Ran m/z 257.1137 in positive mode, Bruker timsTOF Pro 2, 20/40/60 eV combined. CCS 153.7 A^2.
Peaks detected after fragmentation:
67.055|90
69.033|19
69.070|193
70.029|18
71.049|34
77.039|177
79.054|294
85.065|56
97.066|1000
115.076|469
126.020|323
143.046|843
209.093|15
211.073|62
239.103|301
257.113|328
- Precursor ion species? [M+H]+
- Assigned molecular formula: C11H16N2O5
- Proposed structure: C1COCC1(CCO)NC(=O)c1cc(OC)no1
